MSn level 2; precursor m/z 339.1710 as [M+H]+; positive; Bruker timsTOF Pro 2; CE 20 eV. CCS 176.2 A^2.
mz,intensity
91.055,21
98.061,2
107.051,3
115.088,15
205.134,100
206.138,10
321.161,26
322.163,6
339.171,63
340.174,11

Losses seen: H2O (water) to 321.161
State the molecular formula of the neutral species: C20H22N2O3
Elucidated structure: O=C(Cc1ccccc1O)NCC1CC(=O)N(Cc2ccccc2)C1
